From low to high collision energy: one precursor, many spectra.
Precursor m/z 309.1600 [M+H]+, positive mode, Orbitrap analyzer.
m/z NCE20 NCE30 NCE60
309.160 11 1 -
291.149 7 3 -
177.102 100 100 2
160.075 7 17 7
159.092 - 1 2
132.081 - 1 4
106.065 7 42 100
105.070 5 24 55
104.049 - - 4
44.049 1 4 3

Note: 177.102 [C10H13N2O+] is the top peak at low CE, replaced by 106.065 [C7H8N+] once the energy is high.
Q: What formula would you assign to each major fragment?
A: 177.102 C10H13N2O+, 160.075 C10H10NO+, 106.065 C7H8N+, 105.070 C8H9+
Q: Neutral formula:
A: C19H20N2O2
Q: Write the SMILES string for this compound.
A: C1CN(c2ccccc2)C(=O)C1NC(=O)Cc1ccccc1C
